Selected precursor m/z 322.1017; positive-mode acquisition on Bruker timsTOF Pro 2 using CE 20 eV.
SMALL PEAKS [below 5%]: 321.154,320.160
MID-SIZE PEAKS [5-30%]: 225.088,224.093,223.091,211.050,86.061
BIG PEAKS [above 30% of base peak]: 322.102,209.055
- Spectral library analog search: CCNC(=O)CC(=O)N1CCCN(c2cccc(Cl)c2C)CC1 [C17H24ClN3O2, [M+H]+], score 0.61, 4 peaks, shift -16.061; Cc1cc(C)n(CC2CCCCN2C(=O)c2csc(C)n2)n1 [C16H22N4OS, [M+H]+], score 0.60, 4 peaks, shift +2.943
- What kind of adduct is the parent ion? [M+H]+
- What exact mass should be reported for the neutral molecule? 321.0947
- Neutral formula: C15H16FN3O2S
- Output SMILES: Cc1sc(NC(=O)C2CC(O)CN2)nc1-c1ccc(F)cc1
